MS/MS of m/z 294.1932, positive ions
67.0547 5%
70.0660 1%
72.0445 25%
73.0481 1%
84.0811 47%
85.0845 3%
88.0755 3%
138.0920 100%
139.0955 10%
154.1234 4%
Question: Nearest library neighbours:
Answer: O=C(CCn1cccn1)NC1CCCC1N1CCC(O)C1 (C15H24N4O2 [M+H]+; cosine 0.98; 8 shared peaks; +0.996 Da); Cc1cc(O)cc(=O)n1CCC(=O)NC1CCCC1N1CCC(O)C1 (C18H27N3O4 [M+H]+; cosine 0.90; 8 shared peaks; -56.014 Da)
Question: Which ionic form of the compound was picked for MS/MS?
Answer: [M+H]+
Question: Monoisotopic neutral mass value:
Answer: 293.1852
Question: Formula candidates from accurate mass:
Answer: C14H23N5O2 (+2.6 ppm), C13H27NO6 (+7.1 ppm), C9H21F2N9 (-9.8 ppm); 9 CHNOPSFCl formulas within 10 ppm
Question: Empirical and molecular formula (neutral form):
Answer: C14H23N5O2
Question: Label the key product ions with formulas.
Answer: 154.1234 C9H16NO+; 138.0920 C8H12NO+; 84.0811 C5H10N+; 72.0445 C3H6NO+; 67.0547 C5H7+
Question: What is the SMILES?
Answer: O=C(CCn1cncn1)NC1CCCC1N1CCC(O)C1
Question: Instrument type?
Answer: Bruker timsTOF Pro 2
Question: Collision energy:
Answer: 40 eV
Question: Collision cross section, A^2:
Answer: 165.8
